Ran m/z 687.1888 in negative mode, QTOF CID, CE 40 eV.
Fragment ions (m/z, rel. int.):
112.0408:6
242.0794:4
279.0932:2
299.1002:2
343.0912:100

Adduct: [2M-H]-
Formula: C15H15F3N2O4
Fragments: 343.0912 C15H14F3N2O4-, 112.0408 C5H6NO2-
Groups: carboxylic acid; amide; lactam; benzene ring; trifluoromethyl
Smiles: CN1C(=O)CC(C(=O)NCC(=O)O)C1c1ccc(C(F)(F)F)cc1
Name: 2-({1-methyl-5-oxo-2-[4-(trifluoromethyl)phenyl]pyrrolidin-3-yl}formamido)acetic acid
